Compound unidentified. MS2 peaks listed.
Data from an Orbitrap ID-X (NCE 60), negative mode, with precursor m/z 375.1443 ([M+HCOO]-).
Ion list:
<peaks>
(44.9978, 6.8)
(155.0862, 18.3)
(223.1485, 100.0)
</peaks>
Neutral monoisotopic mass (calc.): 330.1467. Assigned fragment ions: 223.1485 C17H19-; 155.0862 C12H11-; 44.9978 CHO2-. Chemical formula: C19H22O5. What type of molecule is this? Lipids and lipid-like molecules > Prenol lipids > Terpene lactones. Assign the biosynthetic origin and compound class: Terpenoids / Diterpenoids / Gibberellins. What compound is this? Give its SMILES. C=C1CC23CC1CCC2C1=CC2OC(=O)C(C)(C2O)C1C3C(=O)O. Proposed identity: 13-Deoxy-Isogibberellic acid. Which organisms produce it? Spinacia oleracea.
